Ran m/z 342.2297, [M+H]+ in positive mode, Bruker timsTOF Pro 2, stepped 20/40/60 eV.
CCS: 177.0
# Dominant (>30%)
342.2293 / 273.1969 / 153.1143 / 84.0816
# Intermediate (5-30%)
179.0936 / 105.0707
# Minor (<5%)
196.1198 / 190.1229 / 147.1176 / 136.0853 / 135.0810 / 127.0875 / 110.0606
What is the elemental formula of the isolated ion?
C19H28N5O+
Molecular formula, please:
C19H27N5O
Count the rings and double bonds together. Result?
9
Functional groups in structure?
urea, benzene ring, piperidine
SMILES:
Cc1ccc(C(C)(C)CNC(=O)N2CCCC(n3cncn3)C2)cc1
